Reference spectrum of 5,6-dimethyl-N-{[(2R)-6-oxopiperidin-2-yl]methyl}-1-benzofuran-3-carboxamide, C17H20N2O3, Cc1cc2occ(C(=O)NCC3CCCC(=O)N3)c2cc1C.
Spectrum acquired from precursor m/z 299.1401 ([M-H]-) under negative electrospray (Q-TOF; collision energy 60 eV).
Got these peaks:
130.0416 : 0.06;
143.0503 : 0.25;
144.0582 : 0.54;
145.0658 : 1.00
